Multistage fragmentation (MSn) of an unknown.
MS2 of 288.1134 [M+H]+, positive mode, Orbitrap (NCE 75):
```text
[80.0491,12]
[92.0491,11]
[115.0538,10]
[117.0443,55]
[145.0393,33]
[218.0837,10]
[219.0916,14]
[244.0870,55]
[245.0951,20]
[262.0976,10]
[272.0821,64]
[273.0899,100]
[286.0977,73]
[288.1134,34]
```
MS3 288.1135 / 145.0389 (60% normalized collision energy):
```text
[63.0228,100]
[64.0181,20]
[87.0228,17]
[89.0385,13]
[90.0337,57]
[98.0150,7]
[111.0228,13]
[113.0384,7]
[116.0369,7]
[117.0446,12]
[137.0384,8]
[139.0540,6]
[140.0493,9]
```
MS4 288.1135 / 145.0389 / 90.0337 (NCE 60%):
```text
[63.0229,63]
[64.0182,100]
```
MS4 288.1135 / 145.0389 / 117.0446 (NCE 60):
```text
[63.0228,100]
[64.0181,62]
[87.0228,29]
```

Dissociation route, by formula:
C18H14N3O+, minus C10H9N gives C8H5N2O+, minus C2HNO gives C6H4N+
C18H14N3O+, minus C10H9N gives C8H5N2O+, minus CO gives C7H5N2+
Neutral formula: C18H13N3O. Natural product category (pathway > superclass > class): Alkaloids > Tryptophan alkaloids > Carboline alkaloids. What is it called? Parvine. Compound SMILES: O=c1c2cnccc2cc2n1CCc1c-2[nH]c2ccccc12. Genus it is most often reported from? Sarcocephalus.
